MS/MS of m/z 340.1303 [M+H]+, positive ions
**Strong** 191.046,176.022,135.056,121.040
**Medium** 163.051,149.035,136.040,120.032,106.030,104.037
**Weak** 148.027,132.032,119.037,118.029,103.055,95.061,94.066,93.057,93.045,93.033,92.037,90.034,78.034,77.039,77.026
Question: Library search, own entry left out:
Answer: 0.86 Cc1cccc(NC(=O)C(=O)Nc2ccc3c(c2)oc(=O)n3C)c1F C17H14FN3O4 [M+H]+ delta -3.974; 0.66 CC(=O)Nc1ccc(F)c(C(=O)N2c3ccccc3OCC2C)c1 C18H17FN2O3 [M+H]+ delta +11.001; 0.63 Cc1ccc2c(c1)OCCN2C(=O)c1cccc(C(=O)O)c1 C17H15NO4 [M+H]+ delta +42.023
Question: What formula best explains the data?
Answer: C18H17N3O4
Question: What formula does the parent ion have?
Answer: C18H18N3O4+
Question: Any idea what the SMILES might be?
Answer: CCc1ccccc1NC(=O)C(=O)Nc1ccc2c(c1)oc(=O)n2C
Question: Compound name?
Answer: N'-(2-ethylphenyl)-N-(3-methyl-2-oxo-2,3-dihydro-1,3-benzoxazol-6-yl)ethanediamide
Question: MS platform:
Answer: Bruker timsTOF Pro 2
Question: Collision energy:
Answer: 60 eV
Question: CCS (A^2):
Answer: 192.6
